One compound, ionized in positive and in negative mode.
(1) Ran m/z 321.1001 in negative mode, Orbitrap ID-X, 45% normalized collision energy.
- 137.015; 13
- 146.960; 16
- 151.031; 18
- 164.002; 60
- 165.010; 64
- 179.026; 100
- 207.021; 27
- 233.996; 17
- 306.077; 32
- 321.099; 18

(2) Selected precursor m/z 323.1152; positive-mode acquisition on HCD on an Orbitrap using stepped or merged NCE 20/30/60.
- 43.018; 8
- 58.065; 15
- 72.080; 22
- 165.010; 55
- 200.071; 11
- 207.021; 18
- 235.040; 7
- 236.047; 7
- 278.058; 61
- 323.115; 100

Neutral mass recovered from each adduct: 322.1074 from 321.1001 as [M-H]-, 322.1079 from 323.1152 as [M+H]+.
What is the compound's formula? C16H19ClN2O3. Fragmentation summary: from the [M-H]- precursor, 306.077 C15H15ClN2O3-, 233.996 C11H5ClNO3-, 164.002 C9H5ClO-. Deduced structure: C1(=O)C(O)=C(C(C)=O)C(c2ccc(Cl)cc2)N1CCN(C)C. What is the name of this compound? 4-Acetyl-5-(4-chloro-phenyl)-1-(2-dimethylamino-ethyl)-3-hydroxy-1,5-dihydro-pyrrol-2-one.
